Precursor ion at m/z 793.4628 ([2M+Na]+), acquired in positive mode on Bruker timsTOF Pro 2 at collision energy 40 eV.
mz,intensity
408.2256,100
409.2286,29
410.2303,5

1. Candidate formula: C22H31N3O3
2. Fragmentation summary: 408.2256 C22H31N3NaO3+
